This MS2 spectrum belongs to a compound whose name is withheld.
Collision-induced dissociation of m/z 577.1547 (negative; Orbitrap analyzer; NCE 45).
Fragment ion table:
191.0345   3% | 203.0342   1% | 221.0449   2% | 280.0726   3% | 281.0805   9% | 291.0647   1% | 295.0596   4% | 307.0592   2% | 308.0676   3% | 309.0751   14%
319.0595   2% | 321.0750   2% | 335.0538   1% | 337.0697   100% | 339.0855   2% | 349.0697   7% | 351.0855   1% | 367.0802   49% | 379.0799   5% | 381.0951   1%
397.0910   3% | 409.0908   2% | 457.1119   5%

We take [M-H]-, so the intact neutral weighs 577.1547 + 1.0073 = 578.1620 Da.
Of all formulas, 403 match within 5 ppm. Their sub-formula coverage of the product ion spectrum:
C22H24F2N10O5S 0.0 ppm, 100%
C28H31FO10S -0.4 ppm, 98%
C24H22N10O8 -0.4 ppm, 98%
C24H30N6O7S2 +0.4 ppm, 100%
C27H30O14 -2.7 ppm, 98%
Tie-break: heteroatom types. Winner C27H30O14 (-2.7 ppm, RDBE 13); runner-up C24H30N6O7S2 needs more element kinds.
Fragments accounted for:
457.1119 C23H21O10-, loss of C4H8O4
379.0799 C21H15O7-, loss of C6H14O7
367.0802 C20H15O7-, loss of C7H14O7
349.0697 C20H13O6-, loss of C7H16O8
337.0697 C19H13O6-, loss of C8H16O8
309.0751 C18H13O5-, loss of C9H16O9
295.0596 C17H11O5-, loss of C10H18O9
281.0805 C17H13O4-, loss of C10H16O10
280.0726 C17H12O4-, loss of C10H17O10
Natural-product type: Shikimates and Phenylpropanoids / Flavonoids / Flavones
What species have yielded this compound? Passiflora quadrangularis, Lychnophora ericoides
Hit: chrisin-6,8-C-glycoside, C27H30O14, O=c1cc(-c2ccccc2)oc2c(C3OC(CO)C(O)C(O)C3O)c(O)c(C3OC(CO)C(O)C(O)C3O)c(O)c12
